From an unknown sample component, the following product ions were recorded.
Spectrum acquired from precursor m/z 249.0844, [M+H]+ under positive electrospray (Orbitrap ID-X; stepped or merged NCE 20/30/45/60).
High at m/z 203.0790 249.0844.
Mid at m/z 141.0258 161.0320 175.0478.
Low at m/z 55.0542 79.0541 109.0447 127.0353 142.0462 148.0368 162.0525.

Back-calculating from [M+H]+, 249.0844 - 1.0073 yields a neutral mass of 248.0771 Da.
Even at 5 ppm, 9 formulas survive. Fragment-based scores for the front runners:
C8H8N8O2 +0.4 ppm, 84%
C10H11F3N2O2 -0.6 ppm, 100%
C5H12ClF3N6 +2.9 ppm, 20%
C13H10F2N2O +4.0 ppm, 20%
The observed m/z 141.0258 matches C6H3F2N2+, which is contained in C10H11F3N2O2 and absent from C8H8N8O2.
Consensus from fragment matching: C10H11F3N2O2 (-0.6 ppm error, RDBE 5).
My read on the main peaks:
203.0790 C9H10F3N2+, loss of formic acid (or H2O + CO) (CH2O2)
175.0478 C7H6F3N2+, loss of C3H6O2
161.0320 C6H4F3N2+, loss of C4H8O2
141.0258 C6H3F2N2+, loss of C4H9FO2
55.0542 C4H7+, loss of C6H5F3N2O2
Substructures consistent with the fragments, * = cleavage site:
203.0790 *Cn1nc(C(F)(F)F)c2c1CCCC2
55.0542 *CCCC*
With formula C10H11F3N2O2, the structure that explains the spectrum is O=C(O)Cn1nc(C(F)(F)F)c2c1CCCC2.
Isomers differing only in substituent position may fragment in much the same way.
